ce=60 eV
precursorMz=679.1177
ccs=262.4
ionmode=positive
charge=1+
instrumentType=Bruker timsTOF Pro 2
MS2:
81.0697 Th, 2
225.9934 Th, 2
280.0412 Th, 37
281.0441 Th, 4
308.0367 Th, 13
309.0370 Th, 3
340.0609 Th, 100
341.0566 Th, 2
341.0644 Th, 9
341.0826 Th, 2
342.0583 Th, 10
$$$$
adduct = [2M+H]+
formula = C15H15Cl2N3O2
smiles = COC(=O)C1CCc2nnc(-c3cc(Cl)ccc3Cl)n2CC1
